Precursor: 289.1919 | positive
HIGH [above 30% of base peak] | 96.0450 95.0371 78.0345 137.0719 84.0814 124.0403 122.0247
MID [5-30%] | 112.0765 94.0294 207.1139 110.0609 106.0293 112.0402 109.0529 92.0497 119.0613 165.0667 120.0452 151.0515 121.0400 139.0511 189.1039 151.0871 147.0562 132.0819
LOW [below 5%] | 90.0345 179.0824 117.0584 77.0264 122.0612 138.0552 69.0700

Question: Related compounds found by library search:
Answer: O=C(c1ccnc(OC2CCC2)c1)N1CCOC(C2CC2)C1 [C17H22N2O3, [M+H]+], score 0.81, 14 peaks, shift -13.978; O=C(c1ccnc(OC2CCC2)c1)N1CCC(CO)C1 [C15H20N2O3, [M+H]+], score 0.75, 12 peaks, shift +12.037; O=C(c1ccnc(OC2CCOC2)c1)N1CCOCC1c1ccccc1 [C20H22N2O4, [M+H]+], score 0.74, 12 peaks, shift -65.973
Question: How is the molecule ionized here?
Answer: [M+H]+
Question: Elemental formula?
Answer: C17H24N2O2
Question: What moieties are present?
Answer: amide; pyridine; pyrrolidine
Question: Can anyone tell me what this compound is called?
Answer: 2-(cyclohexyloxy)-4-(2-methylpyrrolidine-1-carbonyl)pyridine
Question: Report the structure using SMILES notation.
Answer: CC1CCCN1C(=O)c1ccnc(OC2CCCCC2)c1
Question: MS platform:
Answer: Bruker timsTOF Pro 2
Question: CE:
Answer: 60 eV
